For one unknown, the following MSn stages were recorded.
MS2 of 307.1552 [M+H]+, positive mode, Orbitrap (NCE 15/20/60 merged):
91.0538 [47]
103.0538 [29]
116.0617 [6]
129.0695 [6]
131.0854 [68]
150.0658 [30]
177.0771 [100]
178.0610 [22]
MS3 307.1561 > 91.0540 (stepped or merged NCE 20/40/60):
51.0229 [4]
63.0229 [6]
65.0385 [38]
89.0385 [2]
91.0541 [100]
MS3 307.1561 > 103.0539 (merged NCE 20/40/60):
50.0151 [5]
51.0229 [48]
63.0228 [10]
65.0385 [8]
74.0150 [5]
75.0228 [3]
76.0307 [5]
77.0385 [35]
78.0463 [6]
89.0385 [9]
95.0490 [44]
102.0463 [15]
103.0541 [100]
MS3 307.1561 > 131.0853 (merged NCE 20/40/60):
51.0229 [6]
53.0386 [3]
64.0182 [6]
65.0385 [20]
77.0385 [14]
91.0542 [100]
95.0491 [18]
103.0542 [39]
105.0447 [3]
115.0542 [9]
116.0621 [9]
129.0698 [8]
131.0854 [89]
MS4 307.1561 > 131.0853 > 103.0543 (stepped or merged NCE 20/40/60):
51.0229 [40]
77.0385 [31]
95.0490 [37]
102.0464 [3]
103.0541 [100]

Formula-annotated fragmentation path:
C18H19N4O+ -(C11H12N4O)-> C7H7+
C18H19N4O+ -(C10H12N4O)-> C8H7+
C18H19N4O+ -(C8H8N4O)-> C10H11+ -(C2H4)-> C8H7+
1. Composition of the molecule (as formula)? C18H18N4O
2. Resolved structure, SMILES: C1CC(NC(=O)c2ccnc3c2ncn3C)(c2ccccc2)C1
